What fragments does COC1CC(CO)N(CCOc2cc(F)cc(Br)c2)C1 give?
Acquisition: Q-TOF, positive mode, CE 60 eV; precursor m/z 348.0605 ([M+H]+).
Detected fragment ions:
68.0506   309 "C4H6N+" | 70.0303   71 "C3H4NO+" | 77.0396   87 | 80.0504   234 | 81.0581   71 "C5H7N+" | 82.0659   193 "C5H8N+" | 86.0608   96 "C4H8NO+" | 93.0584   112 | 94.0651   298 "C6H8N+" | 96.0802   61 "C6H10N+" | 98.0976   92 "C6H12N+" | 100.0762   544 "C5H10NO+" | 108.0810   666 "C7H10N+" | 109.0457   999 "C7H6F+" | 110.0532   518 "C7H7F+" | 126.0926   75 "C7H12NO+" | 137.0405   676 "C8H6FO+" | 138.0483   862 "C8H7FO+" | 172.9398   336 "C6H3BrF+" | 200.9456   91
Ion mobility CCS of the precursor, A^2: 173.2
